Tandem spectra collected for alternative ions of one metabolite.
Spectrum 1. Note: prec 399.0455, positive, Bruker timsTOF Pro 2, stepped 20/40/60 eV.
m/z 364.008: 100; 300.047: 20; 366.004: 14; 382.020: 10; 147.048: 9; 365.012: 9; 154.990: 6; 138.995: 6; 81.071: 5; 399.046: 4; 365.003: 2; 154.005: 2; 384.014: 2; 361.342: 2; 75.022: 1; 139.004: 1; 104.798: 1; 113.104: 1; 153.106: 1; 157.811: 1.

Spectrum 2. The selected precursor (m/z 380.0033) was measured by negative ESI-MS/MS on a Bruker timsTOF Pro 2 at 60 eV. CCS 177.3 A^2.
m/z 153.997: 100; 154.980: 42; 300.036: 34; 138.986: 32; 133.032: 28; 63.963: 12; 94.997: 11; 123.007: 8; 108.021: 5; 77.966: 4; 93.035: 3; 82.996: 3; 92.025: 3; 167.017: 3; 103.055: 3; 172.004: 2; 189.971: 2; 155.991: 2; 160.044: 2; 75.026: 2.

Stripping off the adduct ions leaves 381.0117 from 399.0455 as [M+NH4]+, 381.0106 from 380.0033 as [M-H]-.
Question: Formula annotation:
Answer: C13H16ClNO6S2
Question: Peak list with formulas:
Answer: from the [M+NH4]+ precursor, 382.020 C13H17ClNO6S2+, 364.008 C13H15ClNO5S2+, 154.990 C7H4ClO2+, 147.048 C6H11O2S+, 138.995 C7H4ClO+
Question: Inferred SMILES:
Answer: O=C(O)c1ccc(S(=O)(=O)NCC2CCCS(=O)(=O)C2)cc1Cl
